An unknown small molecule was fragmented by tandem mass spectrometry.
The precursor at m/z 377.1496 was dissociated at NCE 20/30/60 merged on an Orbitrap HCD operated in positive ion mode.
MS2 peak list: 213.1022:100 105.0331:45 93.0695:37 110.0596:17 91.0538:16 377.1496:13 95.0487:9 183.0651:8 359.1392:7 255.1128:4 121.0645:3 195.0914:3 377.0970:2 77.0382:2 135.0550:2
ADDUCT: [M+H]+
FORMULA: C22H20N2O4
SMILES: O=C(Nc1cccc(NC(=O)C2C3CC4OC(=O)C2C4C3)c1)c1ccccc1
